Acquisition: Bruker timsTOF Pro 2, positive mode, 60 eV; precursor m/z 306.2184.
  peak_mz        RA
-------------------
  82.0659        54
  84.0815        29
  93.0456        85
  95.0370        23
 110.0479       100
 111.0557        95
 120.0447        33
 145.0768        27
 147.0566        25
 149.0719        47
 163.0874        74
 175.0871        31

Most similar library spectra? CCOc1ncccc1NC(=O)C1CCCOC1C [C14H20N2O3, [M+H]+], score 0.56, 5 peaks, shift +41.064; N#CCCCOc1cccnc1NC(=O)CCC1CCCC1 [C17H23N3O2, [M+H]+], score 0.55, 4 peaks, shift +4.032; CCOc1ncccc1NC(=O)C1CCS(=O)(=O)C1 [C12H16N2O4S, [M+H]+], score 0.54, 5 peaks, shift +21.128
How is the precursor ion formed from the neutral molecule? [M+H]+
What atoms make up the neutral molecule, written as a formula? C17H27N3O2
Write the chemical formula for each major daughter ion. 175.0871 C10H11N2O+, 163.0874 C9H11N2O+, 149.0719 C8H9N2O+, 120.0447 C7H6NO+, 111.0557 C5H7N2O+, 110.0479 C5H6N2O+, 93.0456 C5H5N2+, 82.0659 C5H8N+
The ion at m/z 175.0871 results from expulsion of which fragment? C7H17NO
Compound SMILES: CCOc1ncccc1NC1CCN(C(=O)C(C)(C)C)CC1
